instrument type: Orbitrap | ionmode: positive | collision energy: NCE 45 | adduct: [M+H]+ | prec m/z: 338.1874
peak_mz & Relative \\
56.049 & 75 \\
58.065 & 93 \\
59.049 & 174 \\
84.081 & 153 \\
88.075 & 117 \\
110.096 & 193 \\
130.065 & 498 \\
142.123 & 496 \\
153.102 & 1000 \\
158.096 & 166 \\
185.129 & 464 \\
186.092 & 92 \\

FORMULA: C17H24FN3O3
SMILES: COCCN1CCC(NC(=O)C(=O)Nc2ccc(C)cc2F)CC1
